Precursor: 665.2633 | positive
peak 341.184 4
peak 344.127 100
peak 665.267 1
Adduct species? [2M+Na]+
Neutral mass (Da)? 321.1365
What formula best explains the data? C20H19NO3
Instrument: Bruker timsTOF Pro 2
CE: stepped 20/40/60 eV
CCS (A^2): 256.5
